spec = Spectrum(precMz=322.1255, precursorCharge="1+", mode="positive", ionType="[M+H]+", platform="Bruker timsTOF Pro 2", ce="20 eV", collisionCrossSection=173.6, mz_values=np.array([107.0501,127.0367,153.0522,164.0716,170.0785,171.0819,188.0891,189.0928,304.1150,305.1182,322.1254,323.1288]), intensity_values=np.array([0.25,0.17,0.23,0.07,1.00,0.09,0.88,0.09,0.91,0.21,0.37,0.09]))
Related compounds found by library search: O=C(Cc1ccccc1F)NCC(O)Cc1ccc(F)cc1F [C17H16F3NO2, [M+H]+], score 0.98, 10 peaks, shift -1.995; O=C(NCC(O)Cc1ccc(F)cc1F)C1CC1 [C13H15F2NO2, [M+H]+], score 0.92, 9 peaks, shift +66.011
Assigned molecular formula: C17H17F2NO3
Key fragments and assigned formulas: 304.1150 C17H16F2NO2+; 188.0891 C9H12F2NO+; 170.0785 C9H10F2N+
IHD? 9
Suggested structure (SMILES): c1c(F)ccc(CC(O)CNC(=O)Cc2cccc(O)c2)c1F
